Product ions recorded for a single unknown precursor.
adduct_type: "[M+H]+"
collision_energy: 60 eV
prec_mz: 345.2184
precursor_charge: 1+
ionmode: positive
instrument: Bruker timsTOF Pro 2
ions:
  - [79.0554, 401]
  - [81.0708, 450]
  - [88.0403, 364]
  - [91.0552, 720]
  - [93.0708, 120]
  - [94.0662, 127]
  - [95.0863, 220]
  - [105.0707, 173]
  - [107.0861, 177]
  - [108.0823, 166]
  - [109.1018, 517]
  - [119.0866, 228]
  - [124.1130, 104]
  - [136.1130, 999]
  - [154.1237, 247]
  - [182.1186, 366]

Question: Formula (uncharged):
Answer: C20H28N2O3
Question: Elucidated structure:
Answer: O=C(CN1C(C(=O)O)CC2CCCCC21)NCCCc1ccccc1
